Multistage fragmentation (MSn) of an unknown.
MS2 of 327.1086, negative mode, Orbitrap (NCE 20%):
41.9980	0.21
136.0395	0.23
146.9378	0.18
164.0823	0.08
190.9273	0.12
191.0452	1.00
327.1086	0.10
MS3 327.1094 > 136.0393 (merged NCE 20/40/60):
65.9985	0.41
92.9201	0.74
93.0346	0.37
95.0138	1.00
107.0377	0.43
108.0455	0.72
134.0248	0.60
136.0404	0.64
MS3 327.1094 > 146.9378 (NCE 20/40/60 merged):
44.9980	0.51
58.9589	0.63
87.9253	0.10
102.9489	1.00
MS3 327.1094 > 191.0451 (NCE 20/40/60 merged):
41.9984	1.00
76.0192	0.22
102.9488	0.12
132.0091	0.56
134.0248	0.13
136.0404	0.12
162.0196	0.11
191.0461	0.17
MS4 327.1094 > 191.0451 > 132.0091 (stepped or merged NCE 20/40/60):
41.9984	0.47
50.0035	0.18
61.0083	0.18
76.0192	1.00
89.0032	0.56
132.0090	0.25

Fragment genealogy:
C16H15N4O4- -(C11H11O3)-> C5H4N4O-
C16H15N4O4- -(C7H8N2O)-> C9H7N2O3- -(C2H5NO)-> C7H2NO2-
{"adduct": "[M-H]-", "formula": "C16H16N4O4", "smiles": "O=C(Nc1ccc2c(c1)OCO2)N1CC(c2nc(C3CC3)no2)C1"}
